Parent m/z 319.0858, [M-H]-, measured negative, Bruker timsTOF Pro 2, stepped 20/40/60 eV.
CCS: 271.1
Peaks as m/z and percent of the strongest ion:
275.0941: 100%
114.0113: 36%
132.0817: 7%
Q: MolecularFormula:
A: C16H17ClN2O3
Q: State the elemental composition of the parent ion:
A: C16H16ClN2O3-
Q: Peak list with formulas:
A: 275.0941 C15H16ClN2O-; 132.0817 C9H10N-; 114.0113 C5H5ClN-
Q: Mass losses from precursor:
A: CO2 (carbon dioxide) to 275.0941
Q: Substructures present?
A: carboxylic acid, amide, benzene ring, aryl chloride
Q: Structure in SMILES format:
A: Cc1cc(C)cc(C(NC(=O)c2cc(Cl)cn2C)C(=O)O)c1
